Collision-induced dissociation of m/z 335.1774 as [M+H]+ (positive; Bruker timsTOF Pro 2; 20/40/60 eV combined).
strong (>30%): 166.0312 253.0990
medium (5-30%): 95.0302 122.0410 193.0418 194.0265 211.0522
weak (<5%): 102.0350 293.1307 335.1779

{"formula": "C18H23FN2O3", "smiles": "CC(C)N(C(=O)Cn1c(=O)oc2ccc(F)cc21)C1CCCCC1", "name": "N-cyclohexyl-2-(5-fluoro-2-oxo-2,3-dihydro-1,3-benzoxazol-3-yl)-N-(propan-2-yl)acetamide"}
